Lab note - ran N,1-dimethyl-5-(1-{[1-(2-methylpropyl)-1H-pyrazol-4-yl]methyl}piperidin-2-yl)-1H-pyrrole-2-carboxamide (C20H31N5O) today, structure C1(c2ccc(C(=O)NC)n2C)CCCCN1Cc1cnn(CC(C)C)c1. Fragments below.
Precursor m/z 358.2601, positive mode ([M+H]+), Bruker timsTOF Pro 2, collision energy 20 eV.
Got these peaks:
             mass    norm. int. [%]               Ion
=====================================================
         137.1077               100          C8H13N2+
         327.2185                37        C19H27N4O+
          84.0808                14           C5H10N+
         358.2602                11        C20H32N5O+
         310.1927                10        C19H24N3O+
         284.2122                 9         C18H26N3+
         234.1605                 7        C13H20N3O+
         205.1337                 7        C12H17N2O+
Collision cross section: 195.0
